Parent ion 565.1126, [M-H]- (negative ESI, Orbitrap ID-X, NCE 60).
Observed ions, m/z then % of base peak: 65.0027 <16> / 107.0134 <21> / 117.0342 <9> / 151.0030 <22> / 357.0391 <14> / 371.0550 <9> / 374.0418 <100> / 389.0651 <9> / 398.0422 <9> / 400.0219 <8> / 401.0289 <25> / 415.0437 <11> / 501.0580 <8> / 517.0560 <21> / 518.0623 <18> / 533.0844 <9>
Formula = C32H22O10
Class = Biflavonoids and polyflavonoids
Name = Isoginkgetin
Smiles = COc1ccc(-c2cc(=O)c3c(O)cc(O)c(-c4cc(-c5cc(=O)c6c(O)cc(O)cc6o5)ccc4OC)c3o2)cc1
